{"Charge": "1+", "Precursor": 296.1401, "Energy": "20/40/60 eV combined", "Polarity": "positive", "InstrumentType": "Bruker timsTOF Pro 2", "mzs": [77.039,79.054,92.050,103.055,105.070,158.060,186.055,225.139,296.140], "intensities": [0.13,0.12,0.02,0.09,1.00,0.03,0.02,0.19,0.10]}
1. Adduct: [M+H-NH3]+
2. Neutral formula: C17H20N4O2
3. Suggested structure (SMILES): C(N)(=O)NC(=O)CN(Cc1cccc(C)c1)Cc1ccccn1
4. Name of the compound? (2-{[(3-methylphenyl)methyl][(pyridin-2-yl)methyl]amino}acetyl)urea
